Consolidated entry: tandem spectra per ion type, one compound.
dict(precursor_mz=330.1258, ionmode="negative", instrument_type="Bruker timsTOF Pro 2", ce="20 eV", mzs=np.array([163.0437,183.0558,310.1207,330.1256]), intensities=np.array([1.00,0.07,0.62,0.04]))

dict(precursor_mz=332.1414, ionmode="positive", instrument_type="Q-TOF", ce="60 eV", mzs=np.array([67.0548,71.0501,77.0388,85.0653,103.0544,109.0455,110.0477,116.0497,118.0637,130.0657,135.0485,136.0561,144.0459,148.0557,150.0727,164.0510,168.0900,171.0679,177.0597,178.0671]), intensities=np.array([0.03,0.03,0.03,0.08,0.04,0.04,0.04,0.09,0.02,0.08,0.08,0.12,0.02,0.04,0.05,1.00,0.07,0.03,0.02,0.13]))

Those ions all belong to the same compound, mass 331.1331 from 330.1258 as [M-H]-, 331.1341 from 332.1414 as [M+H]+.
1. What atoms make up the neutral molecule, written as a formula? C17H18FN3O3
2. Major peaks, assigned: from the [M+H]+ precursor, 178.0671 C10H9FNO+; 164.0510 C9H7FNO+; 136.0561 C8H7FN+; 116.0497 C8H6N+; 85.0653 C5H9O+
3. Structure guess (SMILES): O1CCCC(c2nnc(COc3ccc4[nH]c(C)cc4c3F)o2)C1
